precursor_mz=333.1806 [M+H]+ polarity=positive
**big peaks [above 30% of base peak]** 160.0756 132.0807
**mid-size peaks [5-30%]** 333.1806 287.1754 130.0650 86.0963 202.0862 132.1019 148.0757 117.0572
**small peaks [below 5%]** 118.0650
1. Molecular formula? C18H24N2O4
2. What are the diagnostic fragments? 86.0963 = leucine/isoleucine immonium
3. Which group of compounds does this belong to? Carboxylic acids and derivatives / Amino acids, peptides, and analogues
4. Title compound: (2S)-2-))3-(7-Methoxy-1H-indol-1-YL)propanoyl(amino-4-methylpentanoic acid
5. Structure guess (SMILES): COc1cccc2ccn(CCC(=O)NC(CC(C)C)C(=O)O)c12
6. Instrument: Orbitrap ID-X
7. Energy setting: NCE 20/30/60 merged
